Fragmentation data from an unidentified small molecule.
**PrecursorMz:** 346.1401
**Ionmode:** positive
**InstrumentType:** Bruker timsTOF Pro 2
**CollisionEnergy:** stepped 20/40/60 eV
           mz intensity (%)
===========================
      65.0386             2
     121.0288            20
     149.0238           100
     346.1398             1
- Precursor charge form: [M+H]+
- Precursor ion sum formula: C17H20N3O5+
- How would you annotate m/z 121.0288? C7H5O2+
- Elemental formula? C17H19N3O5
- Index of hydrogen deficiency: 10
- Structural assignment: CC(C)c1nnc(C2COCCN2C(=O)c2ccc3c(c2)OCO3)o1
